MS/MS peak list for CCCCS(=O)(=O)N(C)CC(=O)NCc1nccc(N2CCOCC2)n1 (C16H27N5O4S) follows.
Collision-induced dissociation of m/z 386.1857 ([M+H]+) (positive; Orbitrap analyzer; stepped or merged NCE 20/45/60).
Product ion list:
strong (>30%): 195.124 386.186
medium (5-30%): 44.049 164.074 179.106 205.109 207.124 221.104
